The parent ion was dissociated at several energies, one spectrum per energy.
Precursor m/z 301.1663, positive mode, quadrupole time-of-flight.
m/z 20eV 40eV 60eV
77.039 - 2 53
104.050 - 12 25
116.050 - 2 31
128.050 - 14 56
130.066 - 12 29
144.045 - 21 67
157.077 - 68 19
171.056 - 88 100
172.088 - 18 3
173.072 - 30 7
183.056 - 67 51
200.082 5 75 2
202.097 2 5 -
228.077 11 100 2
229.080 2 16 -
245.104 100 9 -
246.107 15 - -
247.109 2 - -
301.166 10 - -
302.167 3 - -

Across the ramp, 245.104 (C12H13N4O2+) is the base peak at the low end and 171.056 (C10H7N2O+) at the high end.
How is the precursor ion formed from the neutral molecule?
[M+H]+
Which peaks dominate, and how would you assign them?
245.104 C12H13N4O2+, 228.077 C12H10N3O2+, 200.082 C11H10N3O+, 183.056 C11H7N2O+, 173.072 C10H9N2O+, 172.088 C10H10N3+, 171.056 C10H7N2O+, 157.077 C10H9N2+
Candidate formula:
C16H20N4O2
Translate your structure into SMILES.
CC(C)(C)NC(=O)Cn1cc(C(N)=O)c(-c2ccccc2)n1
